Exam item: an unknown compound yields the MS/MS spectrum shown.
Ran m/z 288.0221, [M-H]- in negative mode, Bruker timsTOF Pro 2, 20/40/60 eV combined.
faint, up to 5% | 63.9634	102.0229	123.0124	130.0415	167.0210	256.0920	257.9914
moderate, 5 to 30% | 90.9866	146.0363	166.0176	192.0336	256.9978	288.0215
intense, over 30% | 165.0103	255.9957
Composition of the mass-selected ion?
C10H11ClN3O3S-
Annotation, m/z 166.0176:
C7H5ClN3-
Losses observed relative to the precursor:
CH4O (methanol) to 255.9957
Neutral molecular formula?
C10H12ClN3O3S
Hydrogen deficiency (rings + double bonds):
6
Predicted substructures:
methoxy; aniline nitrogen; sulfonamide; benzene ring; pyrazole; aryl chloride
Putative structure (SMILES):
n1cc2c(Cl)ccc(NS(=O)(=O)CCOC)c2[nH]1
